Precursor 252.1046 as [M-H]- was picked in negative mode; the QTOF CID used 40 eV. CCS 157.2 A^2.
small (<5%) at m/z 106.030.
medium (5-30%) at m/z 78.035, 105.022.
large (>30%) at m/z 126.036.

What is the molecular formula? C13H16FNO3. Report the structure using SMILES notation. O=C(CC1CCOCC1)Nc1c(O)cccc1F.
